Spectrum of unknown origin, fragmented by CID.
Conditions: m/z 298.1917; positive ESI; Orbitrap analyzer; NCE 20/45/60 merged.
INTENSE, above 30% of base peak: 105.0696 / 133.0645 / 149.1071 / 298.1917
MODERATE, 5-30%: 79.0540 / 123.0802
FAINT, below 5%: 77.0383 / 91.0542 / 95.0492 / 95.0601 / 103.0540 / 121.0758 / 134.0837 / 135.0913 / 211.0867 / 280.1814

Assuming [M+H]+, what neutral mass results? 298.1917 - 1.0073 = 297.1844 Da.
Formula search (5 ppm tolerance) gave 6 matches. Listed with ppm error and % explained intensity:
C10H25ClFN7 +0.1 ppm, 30%
C18H23N3O +1.0 ppm, 100%
C8H21F2N9O +2.4 ppm, 66%
C15H24FN3O2 -2.8 ppm, 99%
C16H28NO2P -4.5 ppm, 59%
Result: C18H23N3O explains the most MS/MS signal at +1.0 ppm, RDBE 9.
Fragments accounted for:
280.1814 C18H22N3+, loss of water (H2O)
149.1071 C9H13N2+, loss of C9H11NO
134.0837 C8H10N2+, loss of C10H14NO
133.0645 C9H9O+, loss of C9H15N3
105.0696 C8H9+, loss of C10H15N3O
103.0540 C8H7+, loss of C10H17N3O
95.0601 C5H7N2+, loss of C13H17NO
Substructure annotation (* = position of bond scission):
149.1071 *CC1CCCn2cc(C)nc21
134.0837 *C1CCCn2cc(C)nc21
133.0645 *C(=O)c1cc(C)ccc1C
105.0696 *c1cc(C)ccc1C
Annotation: Cc1ccc(C)c(C(=O)NCC2CCCn3cc(C)nc32)c1, C18H23N3O
